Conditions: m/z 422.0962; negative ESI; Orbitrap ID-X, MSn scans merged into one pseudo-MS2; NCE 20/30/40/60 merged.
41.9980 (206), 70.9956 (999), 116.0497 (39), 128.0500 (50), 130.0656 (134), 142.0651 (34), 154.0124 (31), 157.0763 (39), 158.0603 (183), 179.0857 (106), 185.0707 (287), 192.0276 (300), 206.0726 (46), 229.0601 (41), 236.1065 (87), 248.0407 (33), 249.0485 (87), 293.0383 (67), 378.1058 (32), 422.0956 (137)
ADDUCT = [M-H]-
CANDIDATE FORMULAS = C15H29ClF2NO2PS2 (+0.2 ppm), C12H13F4N9O4 (+1.9 ppm), C16H17N5O9 (+2.0 ppm), C12H16F3N9O3S (-3.3 ppm), C22H18FN3O3S (-4.3 ppm); 110 CHNOPSFCl formulas within 5 ppm
FORMULA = C22H18FN3O3S
FRAGMENTS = 192.0276 C10H7FNS-; 185.0707 C11H9N2O-; 41.9980 CNO-
DIAGNOSTIC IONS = 41.9980 = cyanate
CLASS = Organic acids and derivatives > Carboxylic acids and derivatives > Amino acids, peptides, and analogues
GROUPS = carboxylic acid, amide, benzene ring, indole, thiazole, aryl fluoride
SMILES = Cc1nc(-c2ccc(F)cc2)sc1C(=O)NC(Cc1c[nH]c2ccccc12)C(=O)O
